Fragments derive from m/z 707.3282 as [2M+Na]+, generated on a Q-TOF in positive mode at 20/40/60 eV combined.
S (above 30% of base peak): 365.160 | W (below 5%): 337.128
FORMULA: C18H22N4O3
SMILES: n12ncc(C(=O)NCCc3cccc(C(=O)N(C)C)c3)c1OCCC2
